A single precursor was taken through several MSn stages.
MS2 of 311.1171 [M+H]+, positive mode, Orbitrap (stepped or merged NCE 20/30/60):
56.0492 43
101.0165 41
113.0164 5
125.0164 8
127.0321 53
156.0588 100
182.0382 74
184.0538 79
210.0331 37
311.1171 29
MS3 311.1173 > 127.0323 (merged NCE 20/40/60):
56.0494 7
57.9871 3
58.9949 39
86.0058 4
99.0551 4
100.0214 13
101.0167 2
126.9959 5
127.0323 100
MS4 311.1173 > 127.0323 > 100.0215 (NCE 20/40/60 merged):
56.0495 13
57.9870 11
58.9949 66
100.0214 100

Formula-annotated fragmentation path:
C13H19N4O3S+ -(C8H12N2O3)-> C5H7N2S+ -(CHN)-> C4H6NS+
State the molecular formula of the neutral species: C13H18N4O3S. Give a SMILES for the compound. O=C(NC1CCOCC1)N1CCN(c2nccs2)C(=O)C1.
